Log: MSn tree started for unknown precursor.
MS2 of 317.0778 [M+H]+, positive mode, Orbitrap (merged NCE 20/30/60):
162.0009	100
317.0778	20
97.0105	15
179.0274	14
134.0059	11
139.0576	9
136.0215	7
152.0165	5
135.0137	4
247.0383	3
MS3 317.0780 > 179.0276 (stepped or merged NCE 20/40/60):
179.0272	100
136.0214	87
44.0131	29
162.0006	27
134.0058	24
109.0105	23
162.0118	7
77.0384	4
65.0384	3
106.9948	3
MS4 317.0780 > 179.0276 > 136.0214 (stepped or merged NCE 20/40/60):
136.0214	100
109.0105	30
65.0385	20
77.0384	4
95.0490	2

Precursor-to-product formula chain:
C16H17N2OS2+ -(C8H10S)-> C8H7N2OS+ -(CHNO)-> C7H6NS+
Formula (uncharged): C16H16N2OS2
Tentative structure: CC(C)(CNC(=O)c1ccc2ncsc2c1)c1ccsc1
